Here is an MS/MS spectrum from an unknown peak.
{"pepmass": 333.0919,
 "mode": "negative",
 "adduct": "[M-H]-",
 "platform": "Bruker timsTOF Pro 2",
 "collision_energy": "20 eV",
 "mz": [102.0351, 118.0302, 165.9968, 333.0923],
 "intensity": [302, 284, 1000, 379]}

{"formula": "C16H18N2O4S", "smiles": "N#Cc1ccccc1S(=O)(=O)N1C(C(=O)O)CC2CCCCC21"}
